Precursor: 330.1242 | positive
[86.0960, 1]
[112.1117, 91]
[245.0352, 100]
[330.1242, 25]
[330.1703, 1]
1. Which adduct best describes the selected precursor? [M+H]+
2. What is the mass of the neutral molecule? 329.1174
3. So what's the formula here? C15H18F3N3S
4. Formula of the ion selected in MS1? C15H19F3N3S+
5. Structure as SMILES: Cc1cc(C(F)(F)F)nc(SCCN2CCCCC2)c1C#N
6. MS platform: Orbitrap ID-X
7. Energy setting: 30% (normalized)
